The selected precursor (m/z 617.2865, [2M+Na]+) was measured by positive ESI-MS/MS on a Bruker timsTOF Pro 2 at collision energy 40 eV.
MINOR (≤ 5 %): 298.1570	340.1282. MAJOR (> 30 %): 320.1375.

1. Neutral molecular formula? C17H19N3O2
